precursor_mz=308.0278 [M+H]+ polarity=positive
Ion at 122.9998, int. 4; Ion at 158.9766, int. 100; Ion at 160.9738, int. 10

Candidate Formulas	C12H15Cl2NO2S (+1.5 ppm), C11H9F3NO4P (-5.2 ppm), C6H9F4N5OS2 (+6.7 ppm), C7H9ClF3N3O5 (+7.3 ppm); 70 CHNOPSFCl formulas within 10 ppm
Formula	C12H15Cl2NO2S
Precursor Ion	C12H16Cl2NO2S+
Fragments	158.9766 C7H5Cl2+; 122.9998 C7H4Cl+
Rdbe	5
Smiles	O=S1(=O)CCCN(Cc2cc(Cl)ccc2Cl)CC1
Instrument	Bruker timsTOF Pro 2
Collision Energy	40 eV
Ccs	163.8
